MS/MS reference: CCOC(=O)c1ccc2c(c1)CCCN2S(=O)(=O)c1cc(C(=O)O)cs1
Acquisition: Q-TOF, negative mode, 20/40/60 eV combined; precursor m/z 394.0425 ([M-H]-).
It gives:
peak_mz  Abundance  Ion
131.074  16  C9H9N-
175.064  20
204.103  100  C12H14NO2-
268.065  6  C12H14NO4S-
CCS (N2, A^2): 195.2
